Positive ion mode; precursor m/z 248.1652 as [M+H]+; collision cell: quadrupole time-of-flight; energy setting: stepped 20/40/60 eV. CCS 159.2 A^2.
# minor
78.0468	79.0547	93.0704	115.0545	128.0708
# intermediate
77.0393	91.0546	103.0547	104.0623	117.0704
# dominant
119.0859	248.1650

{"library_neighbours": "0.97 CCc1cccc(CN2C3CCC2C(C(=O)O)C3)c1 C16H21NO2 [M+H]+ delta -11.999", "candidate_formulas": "C8H21N7S (0.0 ppm), C15H21NO2 (+2.8 ppm), C10H22ClN5 (+6.3 ppm), C8H18FN7O (+9.1 ppm); 5 CHNOPSFCl formulas within 10 ppm", "formula": "C15H21NO2", "fragments": "119.0859 C9H11+; 117.0704 C9H9+; 115.0545 C9H7+; 104.0623 C8H8+; 103.0547 C8H7+; 91.0546 C7H7+; 78.0468 C6H6+; 77.0393 C6H5+", "diagnostic_ions": "91.0546 = benzyl/tropylium, 77.0393 = phenyl", "rdbe": "6", "name": "1-[(3-ethylphenyl)methyl]piperidine-4-carboxylic acid", "smiles": "CCc1cccc(CN2CCC(C(=O)O)CC2)c1"}
